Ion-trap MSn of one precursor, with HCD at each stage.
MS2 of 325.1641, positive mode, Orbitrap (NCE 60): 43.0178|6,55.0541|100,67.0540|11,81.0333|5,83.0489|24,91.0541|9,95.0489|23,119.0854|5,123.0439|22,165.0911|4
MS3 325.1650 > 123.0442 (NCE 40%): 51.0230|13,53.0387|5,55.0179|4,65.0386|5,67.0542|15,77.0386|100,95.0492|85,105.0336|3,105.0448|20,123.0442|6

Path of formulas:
C17H25O6+ -(C10H18O4)-> C7H7O2+
{"adduct": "[M+H]+", "formula": "C17H24O6", "smiles": "CC=C(C)C(=O)OC1C=C(CO)C(=O)C(OC(C)=O)C1C(C)C", "main_family": "Asteraceae"}
